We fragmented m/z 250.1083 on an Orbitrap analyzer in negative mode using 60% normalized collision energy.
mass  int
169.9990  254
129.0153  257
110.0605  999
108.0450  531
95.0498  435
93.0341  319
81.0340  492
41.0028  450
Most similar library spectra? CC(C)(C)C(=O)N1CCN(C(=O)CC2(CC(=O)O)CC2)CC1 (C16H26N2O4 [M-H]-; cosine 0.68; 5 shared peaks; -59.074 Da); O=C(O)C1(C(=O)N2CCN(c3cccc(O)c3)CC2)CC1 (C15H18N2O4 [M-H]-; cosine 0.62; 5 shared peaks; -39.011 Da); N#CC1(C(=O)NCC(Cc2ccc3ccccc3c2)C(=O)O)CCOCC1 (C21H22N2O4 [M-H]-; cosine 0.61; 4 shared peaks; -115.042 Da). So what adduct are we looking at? [M-H]-. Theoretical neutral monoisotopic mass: 251.1158. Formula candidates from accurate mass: C13H17NO4 (-0.7 ppm), C7H18N5O3P (+3.4 ppm), C14H18FNS (+4.7 ppm); 5 CHNOPSFCl formulas within 5 ppm. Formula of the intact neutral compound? C13H17NO4. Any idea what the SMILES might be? Cc1cc(C)c(C(=O)N2CCCCC2C(=O)O)o1.
